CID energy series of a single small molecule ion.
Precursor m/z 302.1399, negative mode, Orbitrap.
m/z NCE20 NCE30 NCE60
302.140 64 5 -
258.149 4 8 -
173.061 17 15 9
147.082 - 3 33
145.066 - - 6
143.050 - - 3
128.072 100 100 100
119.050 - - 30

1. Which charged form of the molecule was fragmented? [M-H]-
2. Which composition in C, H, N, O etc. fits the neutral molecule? C17H21NO4
3. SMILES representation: O=C(O)C1CCCN(C(=O)C2CCCc3c(O)cccc32)C1
